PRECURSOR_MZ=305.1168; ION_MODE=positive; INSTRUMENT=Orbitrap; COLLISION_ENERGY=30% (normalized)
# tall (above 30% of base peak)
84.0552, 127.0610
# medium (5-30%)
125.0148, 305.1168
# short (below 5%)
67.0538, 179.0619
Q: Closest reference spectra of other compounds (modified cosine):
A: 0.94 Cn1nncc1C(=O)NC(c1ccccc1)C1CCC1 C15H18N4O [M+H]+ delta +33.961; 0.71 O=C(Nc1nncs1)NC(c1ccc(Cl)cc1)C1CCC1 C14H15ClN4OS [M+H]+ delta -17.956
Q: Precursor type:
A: [M+H]+
Q: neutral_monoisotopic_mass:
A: 304.1091
Q: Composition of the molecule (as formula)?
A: C15H17ClN4O
Q: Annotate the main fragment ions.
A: 127.0610 C4H7N4O+; 125.0148 C7H6Cl+; 84.0552 C3H6N3+
Q: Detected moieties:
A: amide, benzene ring, aryl chloride
Q: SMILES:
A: Cn1nncc1C(=O)NC(c1ccc(Cl)cc1)C1CCC1
